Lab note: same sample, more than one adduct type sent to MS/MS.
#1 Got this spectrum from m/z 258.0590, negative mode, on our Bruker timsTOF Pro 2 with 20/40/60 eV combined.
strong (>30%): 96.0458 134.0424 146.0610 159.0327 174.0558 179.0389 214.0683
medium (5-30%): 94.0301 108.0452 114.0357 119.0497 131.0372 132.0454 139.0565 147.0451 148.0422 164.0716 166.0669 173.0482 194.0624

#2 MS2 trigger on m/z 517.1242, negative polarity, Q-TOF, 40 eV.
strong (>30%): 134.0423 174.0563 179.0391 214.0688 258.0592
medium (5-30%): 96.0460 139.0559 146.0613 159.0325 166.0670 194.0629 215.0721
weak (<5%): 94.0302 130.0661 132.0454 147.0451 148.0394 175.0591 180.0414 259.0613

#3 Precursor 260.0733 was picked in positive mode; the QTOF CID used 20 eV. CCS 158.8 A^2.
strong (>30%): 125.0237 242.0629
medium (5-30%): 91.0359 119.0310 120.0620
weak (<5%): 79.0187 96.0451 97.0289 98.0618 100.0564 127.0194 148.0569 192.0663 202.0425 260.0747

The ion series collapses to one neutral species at 259.0663 from 258.0590 as [M-H]-; 259.0657 from 517.1242 as [2M-H]-; 259.0660 from 260.0733 as [M+H]+.
FORMULA	C11H11F2NO4
FRAGMENTS	from the [M-H]- precursor, 179.0389 C9H6FNO2-; 174.0558 C10H8NO2-; 159.0327 C9H5NO2-; 146.0610 C9H8NO-; 134.0424 C5H6F2NO-
SMILES	O=C(NCc1ccc(C(=O)O)o1)C1(C)CC1(F)F
